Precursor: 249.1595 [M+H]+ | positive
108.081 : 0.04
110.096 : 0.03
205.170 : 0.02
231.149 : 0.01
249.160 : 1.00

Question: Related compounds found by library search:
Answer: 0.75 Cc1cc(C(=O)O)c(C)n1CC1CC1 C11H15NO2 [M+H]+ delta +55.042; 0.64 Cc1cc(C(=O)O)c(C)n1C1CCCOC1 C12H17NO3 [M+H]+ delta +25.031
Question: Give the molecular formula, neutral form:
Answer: C14H20N2O2
Question: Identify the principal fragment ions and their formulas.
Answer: 108.081 C7H10N+
Question: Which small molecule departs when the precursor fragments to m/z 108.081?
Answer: C7H11NO2
Question: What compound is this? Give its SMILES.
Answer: Cc1cc(C(=O)O)c(C)n1C1CN2CCC1CC2
Question: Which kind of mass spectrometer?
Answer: Orbitrap ID-X
Question: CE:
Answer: 20% (normalized)
